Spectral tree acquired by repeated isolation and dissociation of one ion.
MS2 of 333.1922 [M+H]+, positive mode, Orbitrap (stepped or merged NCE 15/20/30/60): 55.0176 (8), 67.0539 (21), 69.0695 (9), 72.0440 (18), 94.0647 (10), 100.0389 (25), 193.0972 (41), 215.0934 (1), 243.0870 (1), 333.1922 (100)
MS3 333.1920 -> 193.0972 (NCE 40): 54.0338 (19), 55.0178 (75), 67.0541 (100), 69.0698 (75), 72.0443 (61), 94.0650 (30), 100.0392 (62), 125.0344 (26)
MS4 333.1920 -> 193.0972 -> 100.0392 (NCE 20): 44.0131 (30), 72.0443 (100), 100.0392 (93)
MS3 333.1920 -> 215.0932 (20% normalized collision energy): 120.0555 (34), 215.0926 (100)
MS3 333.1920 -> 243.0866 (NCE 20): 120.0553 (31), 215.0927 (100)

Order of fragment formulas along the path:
C17H25N4O3+ -(C7H12N2O)-> C10H13N2O2+
C17H25N4O3+ -(C6H14O2)-> C11H11N4O+
C17H25N4O3+ -(C5H14O)-> C12H11N4O2+
1. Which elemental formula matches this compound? C17H24N4O3
2. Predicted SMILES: O=C1CC2(CCN(C(=O)CCc3nnc(C4CCCC4)o3)C2)CN1
